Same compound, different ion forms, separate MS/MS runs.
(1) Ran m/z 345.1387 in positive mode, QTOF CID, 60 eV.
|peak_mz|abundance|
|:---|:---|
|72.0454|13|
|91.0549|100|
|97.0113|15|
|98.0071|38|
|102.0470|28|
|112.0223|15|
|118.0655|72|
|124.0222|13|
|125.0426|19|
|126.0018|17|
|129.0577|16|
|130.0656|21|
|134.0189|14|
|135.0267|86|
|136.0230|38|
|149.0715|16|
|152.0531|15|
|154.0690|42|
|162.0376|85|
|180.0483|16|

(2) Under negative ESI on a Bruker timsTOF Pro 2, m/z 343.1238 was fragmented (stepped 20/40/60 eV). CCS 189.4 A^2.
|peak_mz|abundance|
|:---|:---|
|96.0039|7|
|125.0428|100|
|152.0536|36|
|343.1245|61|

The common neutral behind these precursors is 344.1314 from 345.1387 as [M+H]+, 344.1311 from 343.1238 as [M-H]-.
Formula: C17H20N4O2S
Fragments: from the [M-H]- precursor, 152.0536 C8H10NS-; 96.0039 C5H4S-
Smiles: c1nc(C2CCCC2)c(C(=O)Nc2cc(C(=O)N(C)C)ccn2)s1
